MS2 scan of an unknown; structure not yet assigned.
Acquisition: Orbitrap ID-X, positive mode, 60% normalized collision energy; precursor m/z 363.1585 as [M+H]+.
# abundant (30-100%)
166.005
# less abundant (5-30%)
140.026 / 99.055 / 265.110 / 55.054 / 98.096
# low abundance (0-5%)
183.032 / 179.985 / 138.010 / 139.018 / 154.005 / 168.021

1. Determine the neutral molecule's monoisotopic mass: 362.1510
2. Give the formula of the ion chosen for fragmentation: C18H24ClN4O2+
3. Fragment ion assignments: 166.005 C8H5ClNO+, 140.026 C7H7ClN+, 99.055 C4H7N2O+
4. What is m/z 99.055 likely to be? C4H7N2O+
5. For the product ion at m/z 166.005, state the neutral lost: C10H19N3O
6. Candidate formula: C18H23ClN4O2
7. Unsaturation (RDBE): 9
8. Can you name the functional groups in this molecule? amide; aniline nitrogen; benzene ring; piperidine; aryl chloride
9. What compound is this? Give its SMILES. CCc1nnc(CNc2ccc(C(=O)N3CCCCC3C)c(Cl)c2)o1
